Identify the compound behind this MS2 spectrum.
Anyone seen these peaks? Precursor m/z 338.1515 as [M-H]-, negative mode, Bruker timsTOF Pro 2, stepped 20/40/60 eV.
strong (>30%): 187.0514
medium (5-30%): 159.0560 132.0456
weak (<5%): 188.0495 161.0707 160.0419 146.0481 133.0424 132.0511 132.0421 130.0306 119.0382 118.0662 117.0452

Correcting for [M-H]-, the parent compound comes out at 338.1515 + 1.0073 = 339.1588 Da.
Note: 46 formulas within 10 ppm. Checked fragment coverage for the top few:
C12H21N9OS -0.6 ppm, 99%
C19H21N3O3 +1.4 ppm, 99%
C16H22FN3O4 -1.9 ppm, 98%
C12H18FN9O2 +6.0 ppm, 99%
C16H25N3O3S -8.5 ppm, 99%
Parsimony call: C19H21N3O3 (+1.4 ppm, RDBE 11) beats C12H21N9OS, which covers the fragments equally but needs more heteroatom kinds.
Given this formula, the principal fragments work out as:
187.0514 C10H7N2O2-, loss of C9H13NO
159.0560 C9H7N2O-, loss of C10H13NO2
146.0481 C8H6N2O-, loss of C11H14NO2
132.0456 C8H6NO-, loss of C11H14N2O2
Proposed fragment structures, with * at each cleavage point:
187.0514 *C(=O)Cn1c(C)cc(C)c(C#N)c1=O
159.0560 *Cn1c(C)cc(C)c(C#N)c1=O
146.0481 *n1c(C)cc(C)c(C#N)c1=O
132.0456 *CC(=O)Nc1ccccc1*
Compound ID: 2-(3-cyano-4,6-dimethyl-2-oxo-1,2-dihydropyridin-1-yl)-N-(2-propoxyphenyl)acetamide; molecular formula C19H21N3O3; SMILES CCCOc1ccccc1NC(=O)Cn1c(C)cc(C)c(C#N)c1=O
